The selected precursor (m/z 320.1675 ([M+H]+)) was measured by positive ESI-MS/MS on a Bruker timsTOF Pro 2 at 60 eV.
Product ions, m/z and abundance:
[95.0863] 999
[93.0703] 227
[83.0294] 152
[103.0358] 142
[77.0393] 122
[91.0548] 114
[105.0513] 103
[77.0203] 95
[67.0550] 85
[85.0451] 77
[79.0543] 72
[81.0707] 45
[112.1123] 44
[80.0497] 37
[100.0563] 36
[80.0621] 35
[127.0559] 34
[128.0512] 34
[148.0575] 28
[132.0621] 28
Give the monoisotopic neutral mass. 319.1595. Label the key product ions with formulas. 105.0513 C5H7F2+; 103.0358 C5H5F2+; 95.0863 C7H11+; 93.0703 C7H9+; 91.0548 C7H7+; 83.0294 C5H4F+; 77.0203 C3H3F2+; 67.0550 C5H7+. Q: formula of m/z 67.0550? C5H7+. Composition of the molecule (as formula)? C15H23F2NO4. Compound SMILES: O=C(NC1(C(=O)OC)CCCCCC1)C(F)(F)C1(O)CCC1.
